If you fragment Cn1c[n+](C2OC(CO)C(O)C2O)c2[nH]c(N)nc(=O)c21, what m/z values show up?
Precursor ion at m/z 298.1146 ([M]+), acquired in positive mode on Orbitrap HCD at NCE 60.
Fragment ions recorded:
#m/z (Th);RA %;Ion
124.0505;18;
142.0612;8;
149.0459;14;C6H5N4O+
166.0726;100;C6H8N5O+
167.0566;55;
